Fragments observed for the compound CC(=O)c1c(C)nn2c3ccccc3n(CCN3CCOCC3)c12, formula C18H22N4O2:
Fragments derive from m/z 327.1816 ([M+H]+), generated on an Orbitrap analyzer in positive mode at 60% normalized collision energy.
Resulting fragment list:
42.0339|4 / 43.0179|4 / 70.0650|14 / 84.0807|7 /
112.0756|7 / 114.0913|100 / 145.0759|5 / 156.0681|4 /
157.0760|21 / 181.0761|5 / 198.1026|27 / 240.1131|24
